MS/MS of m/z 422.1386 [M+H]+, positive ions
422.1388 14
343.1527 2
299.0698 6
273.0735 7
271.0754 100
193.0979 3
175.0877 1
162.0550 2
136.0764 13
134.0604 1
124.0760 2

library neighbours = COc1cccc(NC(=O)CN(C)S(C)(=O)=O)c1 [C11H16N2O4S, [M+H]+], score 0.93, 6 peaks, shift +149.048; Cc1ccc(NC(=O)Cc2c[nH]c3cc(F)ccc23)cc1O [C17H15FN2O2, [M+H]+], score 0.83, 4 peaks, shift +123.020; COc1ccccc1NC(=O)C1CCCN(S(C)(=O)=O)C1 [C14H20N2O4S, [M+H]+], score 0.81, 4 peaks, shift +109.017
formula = C19H23N3O6S
fragments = 299.0698 C12H15N2O5S+, 136.0764 C8H10NO+
groups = amide; methoxy; sulfonamide; benzene ring
smiles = COc1cccc(NC(=O)CN(CC(=O)Nc2cccc(OC)c2)S(C)(=O)=O)c1
instrument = Bruker timsTOF Pro 2
collision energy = 20 eV
ccs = 203.2
